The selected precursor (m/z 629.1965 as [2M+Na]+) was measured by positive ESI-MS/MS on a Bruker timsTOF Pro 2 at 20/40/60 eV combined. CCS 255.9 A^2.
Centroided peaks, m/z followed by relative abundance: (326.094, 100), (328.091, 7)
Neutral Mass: 303.1041
Precursor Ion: C30H34N6NaO4S2+
Formula: C15H17N3O2S
Rdbe: 9
Groups: amide; thiazole
Smiles: O=C(NC1(c2nccs2)CCCC1)c1cc(C2CC2)on1
